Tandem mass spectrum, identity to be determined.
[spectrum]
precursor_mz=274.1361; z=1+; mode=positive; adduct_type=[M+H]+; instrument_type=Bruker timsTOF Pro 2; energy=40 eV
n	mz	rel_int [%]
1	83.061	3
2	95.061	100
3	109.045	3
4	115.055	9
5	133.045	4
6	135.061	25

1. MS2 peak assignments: 135.061 C9H8F+; 133.045 C9H6F+; 115.055 C9H7+
2. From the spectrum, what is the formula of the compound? C15H16FN3O
3. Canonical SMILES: Cn1cc(CNC(=O)C2(c3ccc(F)cc3)CC2)cn1
4. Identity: 1-(4-fluorophenyl)-N-[(1-methyl-1H-pyrazol-4-yl)methyl]cyclopropane-1-carboxamide
